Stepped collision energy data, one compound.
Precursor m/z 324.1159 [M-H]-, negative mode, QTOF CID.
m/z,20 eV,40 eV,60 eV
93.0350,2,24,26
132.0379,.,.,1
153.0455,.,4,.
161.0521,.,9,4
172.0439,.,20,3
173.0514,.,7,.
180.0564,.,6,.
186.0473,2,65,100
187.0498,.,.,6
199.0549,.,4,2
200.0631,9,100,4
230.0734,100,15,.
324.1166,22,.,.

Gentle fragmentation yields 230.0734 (C12H9FN3O-) as the main ion, while stronger fragmentation makes 186.0473 (C10H5FN3-) the main ion.
Product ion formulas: 230.0734 C12H9FN3O-; 200.0631 C11H7FN3-; 186.0473 C10H5FN3-; 172.0439 C10H5FN2-; 93.0350 C6H5O-. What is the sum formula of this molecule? C18H16FN3O2. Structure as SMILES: O=C(NCCOc1ccccc1)c1c[nH]nc1-c1ccc(F)cc1.
